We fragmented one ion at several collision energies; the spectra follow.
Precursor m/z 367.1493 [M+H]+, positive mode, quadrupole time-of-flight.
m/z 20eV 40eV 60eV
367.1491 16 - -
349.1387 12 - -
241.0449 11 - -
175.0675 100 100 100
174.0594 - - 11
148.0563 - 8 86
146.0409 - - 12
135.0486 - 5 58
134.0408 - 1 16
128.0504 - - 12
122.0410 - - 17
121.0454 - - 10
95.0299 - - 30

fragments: 349.1387 C18H22FN2O2S+, 175.0675 C10H8FN2+, 146.0409 C9H5FN+, 135.0486 C5H11O2S+, 95.0299 C6H4F+
formula: C18H23FN2O3S
smiles: C1CCCC(C(O)CS(=O)(=O)Cc2ccn(-c3ccc(F)cc3)n2)C1
name: 1-cyclohexyl-2-{[1-(4-fluorophenyl)-1H-pyrazol-3-yl]methanesulfonyl}ethan-1-ol
